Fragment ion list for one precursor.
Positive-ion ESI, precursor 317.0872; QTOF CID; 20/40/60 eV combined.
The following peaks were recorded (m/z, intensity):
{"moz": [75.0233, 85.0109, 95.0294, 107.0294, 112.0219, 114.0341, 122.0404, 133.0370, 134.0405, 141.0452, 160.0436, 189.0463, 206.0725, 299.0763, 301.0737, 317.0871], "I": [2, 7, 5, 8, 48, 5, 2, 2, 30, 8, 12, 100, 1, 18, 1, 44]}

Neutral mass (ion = [M+H]+): 317.0872 - 1.0073 = 316.0799 Da.
Mass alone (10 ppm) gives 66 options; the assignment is C15H13FN4OS, error +1.6 ppm, RDBE 11.
Fragment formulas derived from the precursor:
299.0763 C15H12FN4S+, loss of water (H2O)
189.0463 C10H6FN2O+, loss of C5H8N2S
160.0436 C9H5FN2+, loss of C6H9N2OS
141.0452 C9H5N2+, loss of C6H9FN2OS
112.0219 C5H6NS+, loss of C10H8FN3O
95.0294 C6H4F+, loss of C9H10N4OS
Fragment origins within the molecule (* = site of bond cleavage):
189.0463 *C(=O)c1ccn(-c2ccccc2F)n1
160.0436 *c1ccn(-c2ccccc2F)n1
141.0452 *c1ccn(-c2ccccc2*)n1
112.0219 *CCc1cscn1
Record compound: 1-(2-fluorophenyl)-N-[2-(1,3-thiazol-4-yl)ethyl]-1H-pyrazole-3-carboxamide [C15H13FN4OS] n1cscc1CCNC(=O)c1ccn(-c2ccccc2F)n1
